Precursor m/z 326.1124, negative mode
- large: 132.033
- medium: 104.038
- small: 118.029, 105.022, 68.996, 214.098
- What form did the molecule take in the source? [M-H]-
- Computed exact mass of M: 327.1195
- what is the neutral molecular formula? C15H16F3N3O2
- Fragmentation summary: 132.033 C7H4N2O-, 118.029 C7H4NO-, 104.038 C6H4N2-
- Inferred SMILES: N(c1nc2ccccc2o1)C1CCC(C(F)(F)F)N(C(C)=O)C1
- So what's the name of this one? 1-{5-[(1,3-benzoxazol-2-yl)amino]-2-(trifluoromethyl)piperidin-1-yl}ethan-1-one
- MS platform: Bruker timsTOF Pro 2
- Which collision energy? 60 eV
- CCS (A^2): 169.1
